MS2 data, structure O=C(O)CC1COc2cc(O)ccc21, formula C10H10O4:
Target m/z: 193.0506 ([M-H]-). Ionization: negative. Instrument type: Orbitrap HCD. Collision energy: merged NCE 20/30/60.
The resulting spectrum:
**faint, below 5%** 79.0547, 107.0496
**moderate, 5-30%** 41.0028, 65.0390, 105.0703, 193.0496
**intense, above 30% of base peak** 149.0600
